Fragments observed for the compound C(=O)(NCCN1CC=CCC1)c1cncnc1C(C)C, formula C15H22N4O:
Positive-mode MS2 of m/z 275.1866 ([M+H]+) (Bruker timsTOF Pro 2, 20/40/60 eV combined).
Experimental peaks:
- Medium (5–30 %): 84.082,104.050,121.077,131.061,221.141
- Tall (> 30 %): 149.071,192.114,275.187
